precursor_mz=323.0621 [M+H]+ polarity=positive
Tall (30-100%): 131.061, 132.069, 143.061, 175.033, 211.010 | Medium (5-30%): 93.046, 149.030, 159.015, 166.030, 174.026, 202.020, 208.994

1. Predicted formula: C15H15ClN2O2S
2. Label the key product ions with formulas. 211.010 C9H8ClN2S+; 208.994 C9H6ClN2S+; 175.033 C9H7N2S+; 159.015 C9H5NS+; 132.069 C8H8N2+
3. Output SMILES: O=C(Nc1cccnc1-c1ccc(Cl)s1)C1CCOCC1
4. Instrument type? Bruker timsTOF Pro 2
5. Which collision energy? 60 eV
6. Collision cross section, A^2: 173.5
